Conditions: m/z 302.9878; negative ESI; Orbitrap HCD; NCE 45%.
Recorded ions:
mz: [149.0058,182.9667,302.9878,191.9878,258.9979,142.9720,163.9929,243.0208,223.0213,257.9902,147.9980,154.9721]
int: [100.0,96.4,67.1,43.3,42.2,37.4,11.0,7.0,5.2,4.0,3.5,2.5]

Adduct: [M-H]-
Formula: C15H9ClO3S
Smiles: O=c1oc2ccccc2c(O)c1Sc1ccc(Cl)cc1
